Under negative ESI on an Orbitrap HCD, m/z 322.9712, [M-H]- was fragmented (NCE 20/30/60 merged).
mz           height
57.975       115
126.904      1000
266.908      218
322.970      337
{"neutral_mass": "323.9793", "formula": "C9H13IN2OS", "fragments": "266.908 C5H4IN2OS-; 126.904 I-", "rdbe": "4", "smiles": "CCCCSc1nc(=O)c(I)c(C)[nH]1"}
